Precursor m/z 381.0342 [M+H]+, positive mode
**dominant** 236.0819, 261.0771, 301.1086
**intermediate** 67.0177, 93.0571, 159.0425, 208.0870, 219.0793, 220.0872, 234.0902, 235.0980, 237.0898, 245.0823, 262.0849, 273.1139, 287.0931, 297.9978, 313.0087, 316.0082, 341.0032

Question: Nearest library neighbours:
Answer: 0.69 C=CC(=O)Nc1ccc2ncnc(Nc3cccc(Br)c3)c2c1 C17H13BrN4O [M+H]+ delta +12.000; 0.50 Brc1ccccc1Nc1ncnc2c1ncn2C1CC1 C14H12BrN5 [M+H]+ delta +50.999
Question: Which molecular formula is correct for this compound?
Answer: C18H13BrN4O
Question: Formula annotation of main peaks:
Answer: 341.0032 C15H10BrN4O+; 313.0087 C14H10BrN4+; 301.1086 C18H13N4O+; 287.0931 C17H11N4O+; 273.1139 C17H13N4+; 262.0849 C15H10N4O+; 261.0771 C15H9N4O+; 245.0823 C15H9N4+
Question: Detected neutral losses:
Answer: BrH (hydrogen bromide) to 301.1086
Question: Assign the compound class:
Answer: Organoheterocyclic compounds > Diazanaphthalenes > Benzodiazines
Question: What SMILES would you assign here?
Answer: CC#CC(=O)Nc1ccc2ncnc(Nc3cccc(Br)c3)c2c1
Question: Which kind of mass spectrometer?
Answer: Orbitrap ID-X
Question: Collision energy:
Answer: NCE 60%
